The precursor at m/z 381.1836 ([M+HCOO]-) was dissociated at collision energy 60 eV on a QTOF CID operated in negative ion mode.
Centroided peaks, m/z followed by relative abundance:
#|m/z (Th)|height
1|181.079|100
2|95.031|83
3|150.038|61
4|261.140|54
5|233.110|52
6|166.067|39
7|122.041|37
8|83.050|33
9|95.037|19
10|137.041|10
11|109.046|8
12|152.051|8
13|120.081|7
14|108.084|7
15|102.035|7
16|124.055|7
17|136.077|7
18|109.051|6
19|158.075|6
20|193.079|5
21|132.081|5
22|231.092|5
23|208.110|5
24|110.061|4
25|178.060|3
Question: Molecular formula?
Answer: C18H25FN2O3
Question: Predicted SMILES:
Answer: O=C(CN1CCCC1C1COCCC1O)NCc1ccc(F)cc1
